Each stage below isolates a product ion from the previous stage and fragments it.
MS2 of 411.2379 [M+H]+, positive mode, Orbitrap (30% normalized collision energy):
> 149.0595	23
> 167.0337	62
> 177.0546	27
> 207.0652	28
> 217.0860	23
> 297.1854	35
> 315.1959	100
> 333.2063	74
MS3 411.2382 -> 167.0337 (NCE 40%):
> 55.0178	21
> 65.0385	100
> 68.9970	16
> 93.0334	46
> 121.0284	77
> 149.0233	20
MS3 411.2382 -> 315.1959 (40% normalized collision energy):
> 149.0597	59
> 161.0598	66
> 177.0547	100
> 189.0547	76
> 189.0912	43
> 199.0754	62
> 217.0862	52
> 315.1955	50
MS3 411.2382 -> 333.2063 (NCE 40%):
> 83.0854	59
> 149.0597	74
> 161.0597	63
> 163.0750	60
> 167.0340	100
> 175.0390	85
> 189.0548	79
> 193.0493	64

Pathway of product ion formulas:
C22H35O7+ -(C14H28O3)-> C8H7O4+
C22H35O7+ -(C2H8O4)-> C20H27O3+
C22H35O7+ -(C2H6O3)-> C20H29O4+
1. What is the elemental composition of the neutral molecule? C22H34O7
2. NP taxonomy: Shikimates and Phenylpropanoids > Phenolic acids (C6-C1) > Simple phenolic acids
3. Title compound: 2-[(2R,12S)-2-acetyloxy-12-hydroxytridecyl]-4,6-dihydroxybenzoic acid
4. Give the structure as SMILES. CC(=O)OC(CCCCCCCCCC(C)O)Cc1cc(O)cc(O)c1C(=O)O
